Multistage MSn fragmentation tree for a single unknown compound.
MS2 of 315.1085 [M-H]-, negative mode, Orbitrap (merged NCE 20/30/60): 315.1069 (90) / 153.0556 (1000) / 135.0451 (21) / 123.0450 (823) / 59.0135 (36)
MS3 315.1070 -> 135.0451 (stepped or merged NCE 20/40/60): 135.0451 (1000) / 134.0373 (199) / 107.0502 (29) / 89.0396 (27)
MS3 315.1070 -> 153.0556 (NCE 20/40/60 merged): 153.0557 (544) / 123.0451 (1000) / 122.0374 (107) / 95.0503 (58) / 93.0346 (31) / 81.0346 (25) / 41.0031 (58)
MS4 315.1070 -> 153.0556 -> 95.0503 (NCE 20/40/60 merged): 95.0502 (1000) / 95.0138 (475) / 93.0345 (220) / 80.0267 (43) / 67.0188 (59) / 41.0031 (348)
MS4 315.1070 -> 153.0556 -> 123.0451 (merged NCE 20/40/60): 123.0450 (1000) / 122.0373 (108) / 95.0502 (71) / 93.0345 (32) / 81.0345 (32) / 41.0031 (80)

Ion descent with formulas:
C14H19O8- -(C6H12O6)-> C8H7O2-
C14H19O8- -(C6H10O5)-> C8H9O3- -(C2H2O2)-> C6H7O-
C14H19O8- -(C6H10O5)-> C8H9O3- -(CH2O)-> C7H7O2-
Anyone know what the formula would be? C14H20O8
Assign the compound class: Organooxygen compounds / Carbohydrates and carbohydrate conjugates
Biosynthetic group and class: Shikimates and Phenylpropanoids > Phenylethanoids (C6-C2)
Identified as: 2-Hydroxy-4-(2-hydroxyethyl)phenyl-beta-D-glucopyranoside
Please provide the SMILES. OCCc1ccc(OC2OC(CO)C(O)C(O)C2O)c(O)c1
Organisms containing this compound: Olea europaea
